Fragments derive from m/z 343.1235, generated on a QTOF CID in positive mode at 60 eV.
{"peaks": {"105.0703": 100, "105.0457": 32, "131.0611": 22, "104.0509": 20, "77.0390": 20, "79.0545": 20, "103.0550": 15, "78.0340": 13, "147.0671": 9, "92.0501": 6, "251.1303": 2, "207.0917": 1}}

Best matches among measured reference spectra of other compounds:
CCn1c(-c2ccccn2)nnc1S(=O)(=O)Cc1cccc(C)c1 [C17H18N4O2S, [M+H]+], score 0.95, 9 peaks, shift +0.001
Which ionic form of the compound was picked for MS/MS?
[M+H]+
What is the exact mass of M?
342.1150
Formulas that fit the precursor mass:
C15H25Cl2FO3 (-0.7 ppm), C17H18N4O2S (+3.4 ppm), C7H19F4N6O3P (-8.8 ppm); 78 CHNOPSFCl formulas within 10 ppm
Top-ranked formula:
C17H18N4O2S
MS2 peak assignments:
105.0703 C8H9+, 103.0550 C8H7+, 79.0545 C6H7+, 78.0340 C5H4N+, 77.0390 C6H5+
Elucidated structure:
CCn1c(-c2ccccn2)nnc1S(=O)(=O)Cc1ccc(C)cc1
